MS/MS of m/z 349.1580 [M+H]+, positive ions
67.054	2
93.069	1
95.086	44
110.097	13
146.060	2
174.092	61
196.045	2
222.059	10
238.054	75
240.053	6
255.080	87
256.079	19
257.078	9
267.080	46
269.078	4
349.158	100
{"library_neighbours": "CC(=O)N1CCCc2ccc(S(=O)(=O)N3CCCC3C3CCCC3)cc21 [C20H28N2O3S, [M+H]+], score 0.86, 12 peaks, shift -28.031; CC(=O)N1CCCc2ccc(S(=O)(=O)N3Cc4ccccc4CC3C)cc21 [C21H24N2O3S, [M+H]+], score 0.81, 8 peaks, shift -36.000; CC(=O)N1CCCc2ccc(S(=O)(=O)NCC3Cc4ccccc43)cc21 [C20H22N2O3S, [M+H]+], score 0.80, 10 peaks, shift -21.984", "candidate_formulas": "C18H24N2O3S (-0.1 ppm), C11H21FN8O2S (+4.3 ppm), C20H22F2O3 (-8.6 ppm); 65 CHNOPSFCl formulas within 10 ppm", "formula": "C18H24N2O3S", "fragments": "255.080 C11H15N2O3S+; 238.054 C11H12NO3S+; 174.092 C11H12NO+", "name": "1-acetyl-N-[(cyclohex-3-en-1-yl)methyl]-1,2,3,4-tetrahydroquinoline-7-sulfonamide", "smiles": "CC(=O)N1CCCc2ccc(S(=O)(=O)NCC3CC=CCC3)cc21", "instrument": "Bruker timsTOF Pro 2", "collision_energy": "20 eV", "ccs": "190.4"}
